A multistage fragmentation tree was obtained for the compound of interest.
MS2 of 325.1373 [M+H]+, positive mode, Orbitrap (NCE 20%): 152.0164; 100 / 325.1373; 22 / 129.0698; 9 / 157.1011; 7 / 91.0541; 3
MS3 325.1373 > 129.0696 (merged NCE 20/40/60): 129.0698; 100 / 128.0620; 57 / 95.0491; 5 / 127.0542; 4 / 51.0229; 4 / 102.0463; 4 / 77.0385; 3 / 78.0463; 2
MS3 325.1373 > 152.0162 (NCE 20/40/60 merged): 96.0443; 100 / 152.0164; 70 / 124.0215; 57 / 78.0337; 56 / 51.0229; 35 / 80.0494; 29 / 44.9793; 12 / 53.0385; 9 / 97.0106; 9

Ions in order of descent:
C19H21N2OS+ -(C9H12N2OS)-> C10H9+
C19H21N2OS+ -(C12H15N)-> C7H6NOS+
formula	C19H20N2OS
smiles	CSc1ncccc1C(=O)N1CC2(CC(c3ccccc3)C2)C1
name	2-[2-(methylsulfanyl)pyridine-3-carbonyl]-6-phenyl-2-azaspiro[3.3]heptane
